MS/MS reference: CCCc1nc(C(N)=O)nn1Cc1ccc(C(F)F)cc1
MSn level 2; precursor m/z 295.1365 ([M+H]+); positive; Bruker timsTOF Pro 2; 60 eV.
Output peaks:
strong (>30%): 91.054 [C7H7+]
medium (5-30%): 101.039 [C8H5+] 121.045 [C8H6F+] 141.051 [C8H7F2+]
CCS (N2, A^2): 169.2
